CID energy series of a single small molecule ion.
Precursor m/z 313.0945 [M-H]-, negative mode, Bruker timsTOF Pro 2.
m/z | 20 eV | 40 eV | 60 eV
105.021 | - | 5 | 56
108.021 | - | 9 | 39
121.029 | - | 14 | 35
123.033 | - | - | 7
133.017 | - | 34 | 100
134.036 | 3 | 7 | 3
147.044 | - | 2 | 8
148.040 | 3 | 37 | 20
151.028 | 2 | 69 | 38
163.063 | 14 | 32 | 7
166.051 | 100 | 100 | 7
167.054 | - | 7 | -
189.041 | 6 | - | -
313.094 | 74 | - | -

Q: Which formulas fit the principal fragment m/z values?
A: 166.051 C8H8NO3-; 163.063 C7H7N4O-; 148.040 C8H6NO2-; 121.029 C7H5O2-; 108.021 C4H2N3O-; 105.021 C4HN4-
Q: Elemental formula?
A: C15H14N4O4
Q: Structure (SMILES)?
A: COc1ccc(C(=O)NCc2nc(-c3ccco3)n[nH]2)c(O)c1
